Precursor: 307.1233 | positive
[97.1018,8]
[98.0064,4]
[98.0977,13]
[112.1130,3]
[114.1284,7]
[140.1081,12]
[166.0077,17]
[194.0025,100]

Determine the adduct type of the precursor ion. [M+H]+
Empirical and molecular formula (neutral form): C14H18N4O2S
Q: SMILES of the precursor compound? CC1CCN(C(=O)Nc2nnc(-c3ccco3)s2)CC1C
Name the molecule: N-[5-(furan-2-yl)-1,3,4-thiadiazol-2-yl]-3,4-dimethylpiperidine-1-carboxamide
MS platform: Bruker timsTOF Pro 2
Collision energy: 40 eV
CCS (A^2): 172.2
